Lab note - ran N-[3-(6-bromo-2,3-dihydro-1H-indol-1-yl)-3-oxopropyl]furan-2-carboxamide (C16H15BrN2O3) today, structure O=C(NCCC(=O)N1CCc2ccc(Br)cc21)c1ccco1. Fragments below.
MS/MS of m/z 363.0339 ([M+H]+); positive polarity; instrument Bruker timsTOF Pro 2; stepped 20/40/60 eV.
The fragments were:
strong (>30%): 95.0130 [C5H3O2+] 166.0505 [C8H8NO3+] 124.0397 [C6H6NO2+]
medium (5-30%): 112.0397 [C5H6NO2+] 119.0735 [C8H9N+]
weak (<5%): 252.0027 [C11H11BrNO+] 173.0846 [C11H11NO+]
Collision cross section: 176.7
